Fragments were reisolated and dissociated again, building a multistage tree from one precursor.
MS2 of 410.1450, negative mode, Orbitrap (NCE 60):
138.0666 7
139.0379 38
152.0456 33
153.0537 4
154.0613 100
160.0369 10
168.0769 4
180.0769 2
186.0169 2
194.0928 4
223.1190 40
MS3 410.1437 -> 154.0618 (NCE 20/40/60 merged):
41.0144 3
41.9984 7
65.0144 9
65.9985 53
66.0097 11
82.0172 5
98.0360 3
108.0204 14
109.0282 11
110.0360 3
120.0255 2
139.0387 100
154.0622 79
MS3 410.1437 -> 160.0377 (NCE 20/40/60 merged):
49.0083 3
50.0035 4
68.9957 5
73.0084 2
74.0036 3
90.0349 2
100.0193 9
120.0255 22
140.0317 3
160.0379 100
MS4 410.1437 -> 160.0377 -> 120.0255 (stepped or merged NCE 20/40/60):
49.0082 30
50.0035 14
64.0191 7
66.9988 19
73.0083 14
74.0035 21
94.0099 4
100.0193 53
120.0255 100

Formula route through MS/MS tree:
C18H19F3N5O3- -(C12H11F3N2O)-> C6H8N3O2-
C18H19F3N5O3- -(C11H14N4O3)-> C7H5F3N- -(F2H2)-> C7H3FN-
1. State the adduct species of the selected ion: [M-H]-
2. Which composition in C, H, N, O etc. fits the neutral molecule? C18H20F3N5O3
3. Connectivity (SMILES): COc1cc(N2CCN(C(=O)Nc3cccc(C(F)(F)F)c3)CC2)nc(OC)n1
